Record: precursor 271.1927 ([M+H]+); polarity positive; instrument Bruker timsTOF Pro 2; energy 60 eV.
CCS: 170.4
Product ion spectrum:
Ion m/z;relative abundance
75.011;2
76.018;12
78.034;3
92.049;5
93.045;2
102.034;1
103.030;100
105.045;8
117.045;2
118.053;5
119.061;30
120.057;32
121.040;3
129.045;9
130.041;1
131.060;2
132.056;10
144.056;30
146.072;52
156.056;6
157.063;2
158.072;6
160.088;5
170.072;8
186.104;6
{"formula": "C16H22N4", "smiles": "CC1CN(c2ccc(C#N)cn2)CCN1C1CCCC1"}
